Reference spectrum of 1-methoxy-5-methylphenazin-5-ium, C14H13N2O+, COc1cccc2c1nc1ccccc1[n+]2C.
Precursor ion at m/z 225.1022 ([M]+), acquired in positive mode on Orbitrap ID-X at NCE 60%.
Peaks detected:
intense, 30-100%	181.0762 [C12H9N2+],182.0840 [C12H10N2+],210.0791 [C13H10N2O+]
moderate, 5-30%	180.0684 [C12H8N2+],195.0919 [C13H11N2+],209.0713 [C13H9N2O+]
faint, 0-5%	167.0605 [C11H7N2+],179.0608 [C12H7N2+]
